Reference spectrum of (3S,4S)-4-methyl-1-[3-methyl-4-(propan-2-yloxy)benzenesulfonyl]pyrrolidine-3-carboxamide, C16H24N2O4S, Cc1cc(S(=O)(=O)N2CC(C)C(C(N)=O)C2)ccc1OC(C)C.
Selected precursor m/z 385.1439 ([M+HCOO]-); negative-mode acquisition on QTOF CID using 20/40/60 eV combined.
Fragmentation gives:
98.061	0.08 (C5H8NO-)
106.043	0.10 (C7H6O-)
170.004	0.18 (C7H6O3S-)
198.023	0.18 (C8H8NO3S-)
213.059	0.33 (C10H13O3S-)
228.070	0.07 (C10H14NO3S-)
296.132	0.17 (C15H22NO3S-)
339.138	1.00 (C16H23N2O4S-)
